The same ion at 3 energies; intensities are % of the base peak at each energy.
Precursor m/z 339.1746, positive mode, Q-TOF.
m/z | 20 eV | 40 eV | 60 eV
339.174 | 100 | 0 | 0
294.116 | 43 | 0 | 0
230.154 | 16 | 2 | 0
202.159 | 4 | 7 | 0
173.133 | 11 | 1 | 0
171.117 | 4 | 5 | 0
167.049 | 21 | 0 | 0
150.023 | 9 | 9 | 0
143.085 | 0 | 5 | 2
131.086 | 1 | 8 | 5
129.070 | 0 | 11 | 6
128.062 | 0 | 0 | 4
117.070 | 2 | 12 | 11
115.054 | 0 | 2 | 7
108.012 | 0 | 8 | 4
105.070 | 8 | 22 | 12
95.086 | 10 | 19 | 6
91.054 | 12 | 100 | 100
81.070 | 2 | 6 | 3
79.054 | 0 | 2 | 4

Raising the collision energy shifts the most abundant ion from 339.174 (C17H27N2O3S+) to 91.054 (C7H7+).
1. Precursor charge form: [M+H]+
2. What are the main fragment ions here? 294.116 C15H20NO3S+; 230.154 C15H20NO+; 173.133 C13H17+; 129.070 C10H9+; 117.070 C9H9+; 105.070 C8H9+; 95.086 C7H11+; 91.054 C7H7+
3. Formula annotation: C17H26N2O3S
4. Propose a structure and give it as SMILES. CN(C)S(=O)(=O)CC(=O)NCC1CCC(c2ccccc2)CC1
